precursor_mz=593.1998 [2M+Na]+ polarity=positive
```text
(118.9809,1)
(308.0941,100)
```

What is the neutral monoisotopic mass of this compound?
285.1048
Anyone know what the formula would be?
C14H15N5S
Composition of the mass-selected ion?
C28H30N10NaS2+
What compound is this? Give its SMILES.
c1(CSc2ccc3nnnn3n2)ccc(C(C)C)cc1
Which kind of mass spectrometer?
Bruker timsTOF Pro 2
Collision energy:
20 eV
Collision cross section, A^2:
238.0
